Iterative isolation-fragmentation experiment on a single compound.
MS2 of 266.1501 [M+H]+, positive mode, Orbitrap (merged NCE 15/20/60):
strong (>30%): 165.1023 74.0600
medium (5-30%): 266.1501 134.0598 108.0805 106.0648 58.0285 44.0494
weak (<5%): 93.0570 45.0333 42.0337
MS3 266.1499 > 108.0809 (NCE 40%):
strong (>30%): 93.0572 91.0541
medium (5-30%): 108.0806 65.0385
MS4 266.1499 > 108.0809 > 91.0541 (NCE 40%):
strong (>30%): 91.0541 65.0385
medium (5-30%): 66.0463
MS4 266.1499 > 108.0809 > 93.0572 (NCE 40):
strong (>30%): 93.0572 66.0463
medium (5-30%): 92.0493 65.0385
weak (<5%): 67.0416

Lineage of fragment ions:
C13H20N3O3+ -(C6H10N2O3)-> C7H10N+ -(H3N)-> C7H7+
C13H20N3O3+ -(C6H10N2O3)-> C7H10N+ -(CH3)-> C6H7N+
Q: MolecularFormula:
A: C13H19N3O3
Q: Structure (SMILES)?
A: CNC(=O)c1ccc(NC(=O)C(N)COC)c(C)c1
